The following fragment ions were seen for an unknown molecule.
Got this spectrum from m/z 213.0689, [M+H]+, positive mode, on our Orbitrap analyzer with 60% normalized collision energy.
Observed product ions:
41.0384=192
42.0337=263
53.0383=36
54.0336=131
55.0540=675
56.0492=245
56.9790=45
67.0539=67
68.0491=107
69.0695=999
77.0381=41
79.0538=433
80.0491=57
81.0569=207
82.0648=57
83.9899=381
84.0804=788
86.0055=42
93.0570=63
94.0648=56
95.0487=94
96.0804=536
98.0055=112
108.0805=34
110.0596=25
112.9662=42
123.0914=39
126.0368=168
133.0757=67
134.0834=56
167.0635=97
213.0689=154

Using [M+H]+, the arithmetic 213.0689 - 1.0073 gives 212.0616 Da for M.
Entry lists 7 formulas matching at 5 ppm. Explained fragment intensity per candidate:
C9H12N2O2S -1.5 ppm, 99%
C7H6F2N6 -2.7 ppm, 42%
C6H10F2N2O4 +3.6 ppm, 70%
C9H9F5 -3.9 ppm, 39%
C17H8 -4.6 ppm, 40%
The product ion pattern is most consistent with C9H12N2O2S (mass error -1.5 ppm, RDBE 5).
Fragment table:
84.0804 C5H10N+, loss of C4H3NO2S; tetrahydropyridinium (piperidine type)
83.9899 C3H2NS+, loss of C6H11NO2
69.0695 C5H9+, loss of C4H4N2O2S
56.0492 C3H6N+, loss of C6H7NO2S
55.0540 C4H7+, loss of C5H6N2O2S
42.0337 C2H4N+, loss of C7H9NO2S
41.0384 C3H5+, loss of C6H8N2O2S
Substructure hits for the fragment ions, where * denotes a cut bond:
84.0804 *N1CCCCC1
83.9899 *c1csc(*)n1
69.0695 *CCCCC*
Annotation: O=C(O)c1csc(N2CCCCC2)n1, C9H12N2O2S
